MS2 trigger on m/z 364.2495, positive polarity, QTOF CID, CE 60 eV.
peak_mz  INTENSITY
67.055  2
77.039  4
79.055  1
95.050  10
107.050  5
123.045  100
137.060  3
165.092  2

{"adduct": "[M+H]+", "candidate_formulas": "C14H30F5N5 (+0.2 ppm), C18H34FNO5 (+0.3 ppm), C21H33NO4 (+3.5 ppm), C22H34FNS (+7.2 ppm); 18 CHNOPSFCl formulas within 10 ppm", "formula": "C21H33NO4", "smiles": "CCCOc1ccc(CN2CCOC3(CCOCC3)C2)c(OCCC)c1"}
